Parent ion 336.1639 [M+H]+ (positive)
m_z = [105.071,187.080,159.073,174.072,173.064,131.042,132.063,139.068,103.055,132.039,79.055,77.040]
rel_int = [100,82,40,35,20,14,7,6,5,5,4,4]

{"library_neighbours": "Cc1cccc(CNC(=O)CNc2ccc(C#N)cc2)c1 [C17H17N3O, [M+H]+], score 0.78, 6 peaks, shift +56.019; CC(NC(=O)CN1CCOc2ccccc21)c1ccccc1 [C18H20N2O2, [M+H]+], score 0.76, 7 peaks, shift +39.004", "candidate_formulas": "C18H23ClFN3 (+0.5 ppm), C14H24F2N3O2P (-2.4 ppm), C16H19F2N5O (+2.6 ppm), C13H26ClN5OS (+5.9 ppm), C15H27ClFN3S (-9.6 ppm); 34 CHNOPSFCl formulas within 10 ppm", "formula": "C16H19F2N5O", "smiles": "Cc1cccc(CNC(=O)CN2CCn3c(nnc3C(F)F)C2)c1", "instrument": "Bruker timsTOF Pro 2", "collision_energy": "40 eV", "ccs": "169.3"}
